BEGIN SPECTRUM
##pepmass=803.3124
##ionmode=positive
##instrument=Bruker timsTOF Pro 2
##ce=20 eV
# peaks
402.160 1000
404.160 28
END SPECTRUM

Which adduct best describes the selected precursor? [2M+H]+. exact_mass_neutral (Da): 401.1522. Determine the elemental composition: C19H23N5O3S. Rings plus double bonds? 11.
